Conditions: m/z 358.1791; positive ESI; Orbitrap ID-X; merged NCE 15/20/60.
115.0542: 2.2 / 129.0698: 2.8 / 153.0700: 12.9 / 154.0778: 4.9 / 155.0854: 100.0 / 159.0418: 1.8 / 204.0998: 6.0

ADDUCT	[M+H]+
FORMULA	C22H22F3N
FRAGMENTS	204.0998 C10H13F3N+, 155.0854 C12H11+, 154.0778 C12H10+, 153.0700 C12H9+
CLASS	Benzenoids / Naphthalenes
SMILES	CC(NCCCc1cccc(C(F)(F)F)c1)c1cccc2ccccc12
NAME	Cinacalcet
